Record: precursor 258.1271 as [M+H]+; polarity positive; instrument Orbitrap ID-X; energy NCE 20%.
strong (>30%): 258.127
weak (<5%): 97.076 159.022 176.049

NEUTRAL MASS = 257.1198
FRAGMENTS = 97.076 C5H9N2+
FORMULA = C11H19N3O2S
RDBE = 4
GROUPS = sulfonamide, pyrazole
SMILES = Cc1n[nH]c(C)c1S(=O)(=O)NCC1CCCC1
